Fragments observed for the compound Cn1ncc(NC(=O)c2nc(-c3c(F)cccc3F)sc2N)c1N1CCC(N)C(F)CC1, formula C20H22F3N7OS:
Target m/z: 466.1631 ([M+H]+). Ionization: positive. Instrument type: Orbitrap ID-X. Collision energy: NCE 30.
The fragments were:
#1 191.1294[100%]
#2 257.0195[59%]
#3 211.1359[57%]
#4 194.1092[29%]
#5 228.1624[29%]
#6 183.1044[23%]
#7 139.0980[21%]
#8 421.1060[14%]
#9 70.0652[13%]
#10 213.0297[12%]
#11 429.1304[10%]
#12 377.0996[9%]
